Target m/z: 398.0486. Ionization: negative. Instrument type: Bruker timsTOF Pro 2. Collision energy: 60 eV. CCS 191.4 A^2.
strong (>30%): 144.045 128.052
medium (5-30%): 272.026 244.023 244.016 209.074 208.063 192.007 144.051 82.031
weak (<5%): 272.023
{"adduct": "[M-H]-", "fragments": "128.052 C9H6N-", "formula": "C18H14ClN5O2S", "rdbe": "14", "smiles": "O=S(=O)(Nc1ncn(Cc2ccc(Cl)cc2)n1)c1cccc2cccnc12"}
